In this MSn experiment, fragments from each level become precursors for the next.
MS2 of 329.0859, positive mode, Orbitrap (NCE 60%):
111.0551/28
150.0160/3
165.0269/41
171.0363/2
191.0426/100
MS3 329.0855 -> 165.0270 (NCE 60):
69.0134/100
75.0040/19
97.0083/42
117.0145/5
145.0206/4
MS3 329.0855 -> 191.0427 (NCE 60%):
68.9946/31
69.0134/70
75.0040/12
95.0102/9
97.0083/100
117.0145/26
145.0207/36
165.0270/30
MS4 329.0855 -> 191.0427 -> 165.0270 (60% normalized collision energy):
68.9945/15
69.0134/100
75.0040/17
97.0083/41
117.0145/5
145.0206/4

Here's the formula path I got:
C13H12F3N4O3+ -(C8H8N2O2)-> C5H4F3N2O+
C13H12F3N4O3+ -(C6H6N2O2)-> C7H6F3N2O+ -(C2H2)-> C5H4F3N2O+
{"adduct": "[M+H]+", "formula": "C13H11F3N4O3", "smiles": "CC(C(=O)Nc1ncccc1O)n1nc(C(F)(F)F)ccc1=O"}
